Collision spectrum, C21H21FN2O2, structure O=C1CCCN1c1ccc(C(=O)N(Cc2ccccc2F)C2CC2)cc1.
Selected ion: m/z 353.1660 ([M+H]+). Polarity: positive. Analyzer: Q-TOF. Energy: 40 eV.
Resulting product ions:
mz <- c(109.0452, 120.0452, 132.0452, 160.0764, 188.0714)
intensity <- c(8, 2, 2, 17, 100)
CCS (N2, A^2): 186.0
